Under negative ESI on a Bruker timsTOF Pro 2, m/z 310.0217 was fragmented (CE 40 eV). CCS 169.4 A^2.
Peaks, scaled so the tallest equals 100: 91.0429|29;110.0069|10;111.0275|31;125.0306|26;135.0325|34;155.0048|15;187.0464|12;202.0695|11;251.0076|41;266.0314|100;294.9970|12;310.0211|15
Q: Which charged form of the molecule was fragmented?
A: [M-H]-
Q: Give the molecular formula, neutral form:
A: C13H13NO4S2
Q: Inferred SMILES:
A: N(c1ccc(C(=O)O)cc1)S(=O)(=O)c1ccc(CC)s1
